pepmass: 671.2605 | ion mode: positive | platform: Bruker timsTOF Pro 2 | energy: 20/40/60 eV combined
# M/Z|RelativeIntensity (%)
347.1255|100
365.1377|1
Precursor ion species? [2M+Na]+. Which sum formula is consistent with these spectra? C15H21ClN4O2.
